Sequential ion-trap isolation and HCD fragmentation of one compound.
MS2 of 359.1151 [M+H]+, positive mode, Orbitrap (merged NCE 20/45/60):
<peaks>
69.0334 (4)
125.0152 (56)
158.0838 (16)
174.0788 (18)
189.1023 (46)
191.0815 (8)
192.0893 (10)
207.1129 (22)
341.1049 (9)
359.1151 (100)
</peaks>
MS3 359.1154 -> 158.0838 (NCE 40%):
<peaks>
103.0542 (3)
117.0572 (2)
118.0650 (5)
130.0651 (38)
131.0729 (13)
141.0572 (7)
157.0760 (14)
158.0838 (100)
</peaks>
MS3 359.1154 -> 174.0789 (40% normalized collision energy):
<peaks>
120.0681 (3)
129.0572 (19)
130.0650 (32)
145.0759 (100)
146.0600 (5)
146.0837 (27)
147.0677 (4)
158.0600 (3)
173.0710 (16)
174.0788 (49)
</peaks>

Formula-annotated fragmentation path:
C19H20ClN2O3+ -(C9H10ClO3)-> C10H10N2+
C19H20ClN2O3+ -(C9H10ClO2)-> C10H10N2O+
- Assigned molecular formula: C19H19ClN2O3
- Top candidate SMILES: c1cc(NC(=O)Cc2ccc(Cl)cc2)cc(N2CCCC2=O)c1OC
- What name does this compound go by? 2-(4-chlorophenyl)-N-[4-methoxy-3-(2-oxopyrrolidin-1-yl)phenyl]acetamide
